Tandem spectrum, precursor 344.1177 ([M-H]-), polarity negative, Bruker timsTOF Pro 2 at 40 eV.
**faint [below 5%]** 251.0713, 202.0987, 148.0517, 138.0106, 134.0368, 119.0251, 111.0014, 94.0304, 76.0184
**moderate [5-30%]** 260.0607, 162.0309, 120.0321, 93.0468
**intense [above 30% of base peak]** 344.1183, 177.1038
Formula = C18H20ClN3O2
Smiles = CC(C)(C)C(=O)Nc1ccc(C(=O)NCc2ccc(Cl)cc2)cn1
Name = N-[(4-chlorophenyl)methyl]-6-(2,2-dimethylpropanamido)pyridine-3-carboxamide
